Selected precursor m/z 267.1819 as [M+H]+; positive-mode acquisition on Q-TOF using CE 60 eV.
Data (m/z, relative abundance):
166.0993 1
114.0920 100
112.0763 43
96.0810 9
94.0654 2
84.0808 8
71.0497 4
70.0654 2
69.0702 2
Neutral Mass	266.1743
Precursor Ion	C13H23N4O2+
Fragments	114.0920 C6H12NO+; 112.0763 C6H10NO+; 96.0810 C6H10N+; 84.0808 C5H10N+; 71.0497 C4H7O+
Diagnostic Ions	84.0808 = tetrahydropyridinium (piperidine type)
Formula	C13H22N4O2
Rdbe	5
Groups	alcohol; tertiary amine; aniline nitrogen; piperidine
Smiles	C1CCCCN1c1nnc(CN2CCC(O)CC2)o1
